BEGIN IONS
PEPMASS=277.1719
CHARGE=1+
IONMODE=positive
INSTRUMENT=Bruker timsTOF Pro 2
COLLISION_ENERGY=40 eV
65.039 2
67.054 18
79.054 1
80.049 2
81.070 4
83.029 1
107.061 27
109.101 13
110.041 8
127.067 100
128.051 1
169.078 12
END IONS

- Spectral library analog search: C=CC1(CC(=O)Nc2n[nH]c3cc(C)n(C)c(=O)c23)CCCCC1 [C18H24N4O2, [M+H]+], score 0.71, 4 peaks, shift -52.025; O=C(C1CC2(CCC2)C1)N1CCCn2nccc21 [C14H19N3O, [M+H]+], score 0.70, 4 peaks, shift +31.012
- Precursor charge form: [M+H]+
- Write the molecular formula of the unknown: C16H21FN2O
- Can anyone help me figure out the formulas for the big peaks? 169.078 C8H10FN2O+, 127.067 C6H8FN2+, 109.101 C8H13+, 107.061 C6H7N2+, 67.054 C5H7+
- What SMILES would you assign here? CC(=O)Nc1cc(NC2CCC3CCCC32)ccc1F
